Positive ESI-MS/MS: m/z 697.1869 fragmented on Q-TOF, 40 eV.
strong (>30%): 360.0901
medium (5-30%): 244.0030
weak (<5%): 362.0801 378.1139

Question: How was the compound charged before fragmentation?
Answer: [2M+Na]+
Question: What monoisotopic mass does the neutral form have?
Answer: 337.0993
Question: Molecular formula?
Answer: C16H17ClFN3O2
Question: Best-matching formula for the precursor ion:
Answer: C32H34Cl2F2N6NaO4+
